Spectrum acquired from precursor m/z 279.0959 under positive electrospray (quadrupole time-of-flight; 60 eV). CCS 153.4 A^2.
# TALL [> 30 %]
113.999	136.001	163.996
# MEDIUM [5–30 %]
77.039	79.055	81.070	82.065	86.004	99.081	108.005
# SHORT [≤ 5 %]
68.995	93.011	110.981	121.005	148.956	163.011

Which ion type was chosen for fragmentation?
[M+H]+
Provide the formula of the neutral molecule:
C11H13F3N2O3
Putative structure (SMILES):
CC1(CNC(=O)c2ncoc2C(F)(F)F)CCCO1
What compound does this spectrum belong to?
N-[(2-methyloxolan-2-yl)methyl]-5-(trifluoromethyl)-1,3-oxazole-4-carboxamide
